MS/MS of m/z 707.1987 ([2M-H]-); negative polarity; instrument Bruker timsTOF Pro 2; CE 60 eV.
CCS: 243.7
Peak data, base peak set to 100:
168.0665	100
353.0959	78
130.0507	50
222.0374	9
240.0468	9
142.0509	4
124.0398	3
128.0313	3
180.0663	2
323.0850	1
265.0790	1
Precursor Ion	C32H31F4N4O10-
Formula	C16H16F2N2O5
Rdbe	9
Groups	carboxylic acid; amide; lactam; benzene ring; morpholine; aryl fluoride
Smiles	O=C(O)C1CN(C(=O)C2CC(=O)N(c3cc(F)cc(F)c3)C2)CCO1
